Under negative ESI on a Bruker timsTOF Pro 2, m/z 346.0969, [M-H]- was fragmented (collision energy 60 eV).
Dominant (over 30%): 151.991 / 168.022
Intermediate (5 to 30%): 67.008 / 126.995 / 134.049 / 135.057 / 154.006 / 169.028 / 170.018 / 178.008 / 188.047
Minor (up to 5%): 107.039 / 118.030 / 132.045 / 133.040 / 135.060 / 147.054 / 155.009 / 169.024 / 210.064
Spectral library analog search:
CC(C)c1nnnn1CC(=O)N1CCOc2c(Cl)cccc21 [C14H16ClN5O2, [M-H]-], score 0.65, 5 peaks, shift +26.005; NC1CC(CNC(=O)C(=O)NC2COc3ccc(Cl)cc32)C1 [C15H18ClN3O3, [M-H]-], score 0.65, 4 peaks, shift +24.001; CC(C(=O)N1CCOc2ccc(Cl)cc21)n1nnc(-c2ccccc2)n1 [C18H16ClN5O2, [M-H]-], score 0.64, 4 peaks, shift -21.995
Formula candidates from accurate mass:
C17H18ClN3O3 (+1.5 ppm), C11H18F4N3O3P (+5.7 ppm), C12H18FN5O4S (-6.3 ppm), C16H15F2N5S (+7.4 ppm), C18H21NO2S2 (+8.1 ppm); 82 CHNOPSFCl formulas within 10 ppm
Which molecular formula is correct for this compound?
C17H18ClN3O3
Give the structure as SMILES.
COc1ccc(CN(C)C(=O)c2cc(=O)[nH]c(C3CC3)n2)cc1Cl
